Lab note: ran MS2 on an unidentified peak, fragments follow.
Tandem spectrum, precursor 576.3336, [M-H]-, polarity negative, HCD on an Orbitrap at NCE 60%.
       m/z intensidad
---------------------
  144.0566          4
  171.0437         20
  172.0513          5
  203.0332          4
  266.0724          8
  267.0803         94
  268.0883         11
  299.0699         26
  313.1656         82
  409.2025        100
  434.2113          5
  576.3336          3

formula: C33H44FN5O3
smiles: CC(C)NC(=O)C1CCC(n2c(NC(=O)c3ccc(F)cc3)nc3ccc(CN4CCC(C(C)(C)O)CC4)cc32)CC1
name: Belizatinib
